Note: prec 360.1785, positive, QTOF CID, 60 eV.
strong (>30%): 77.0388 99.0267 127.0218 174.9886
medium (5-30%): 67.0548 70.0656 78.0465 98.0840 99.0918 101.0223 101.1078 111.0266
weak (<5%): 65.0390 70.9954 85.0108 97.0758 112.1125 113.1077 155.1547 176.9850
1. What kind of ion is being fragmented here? [M+H]+
2. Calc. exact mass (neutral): 359.1701
3. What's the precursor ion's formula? C16H30N3O2S2+
4. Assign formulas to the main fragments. 174.9886 C6H7O2S2+; 111.0266 C6H7S+; 101.1078 C5H13N2+; 99.0267 C5H7S+; 98.0840 C5H10N2+; 78.0465 C6H6+; 70.0656 C4H8N+; 67.0548 C5H7+
5. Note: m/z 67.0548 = C5H7+
6. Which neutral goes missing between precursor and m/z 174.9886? C10H23N3
7. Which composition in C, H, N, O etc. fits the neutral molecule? C16H29N3O2S2
8. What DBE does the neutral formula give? 4
9. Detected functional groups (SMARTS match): tertiary amine; sulfonamide; piperazine; thiophene
10. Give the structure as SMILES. CCc1ccc(S(=O)(=O)NCC(C(C)C)N2CCN(C)CC2)s1
